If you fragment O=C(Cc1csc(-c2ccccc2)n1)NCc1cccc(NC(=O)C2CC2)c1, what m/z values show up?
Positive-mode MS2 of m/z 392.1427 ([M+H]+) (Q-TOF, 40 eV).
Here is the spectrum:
#mz Abundance annotation
106.0654 0.25 C7H8N+
129.0702 0.08
131.0735 0.17 C9H9N+
132.0449 0.28 C8H6NO+
132.0812 0.20 C9H10N+
146.0605 0.42 C9H8NO+
146.0971 0.34 C10H12N+
156.0814 0.06 C11H10N+
174.0378 0.63 C10H8NS+
174.0919 1.00 C11H12NO+
202.0327 0.30 C11H8NOS+
279.0961 0.08 C17H15N2S+
CCS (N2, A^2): 187.1
